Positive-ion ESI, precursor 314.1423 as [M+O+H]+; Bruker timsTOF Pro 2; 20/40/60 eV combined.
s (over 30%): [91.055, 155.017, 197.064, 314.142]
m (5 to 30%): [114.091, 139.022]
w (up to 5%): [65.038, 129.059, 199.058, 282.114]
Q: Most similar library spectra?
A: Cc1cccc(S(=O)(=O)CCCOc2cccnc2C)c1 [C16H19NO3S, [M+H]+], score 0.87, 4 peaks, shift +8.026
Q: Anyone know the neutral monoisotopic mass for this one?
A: 297.1399
Q: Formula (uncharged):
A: C15H23NO3S
Q: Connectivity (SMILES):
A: Cc1ccc(S(=O)(=O)CCCN2CC(O)CC2C)cc1
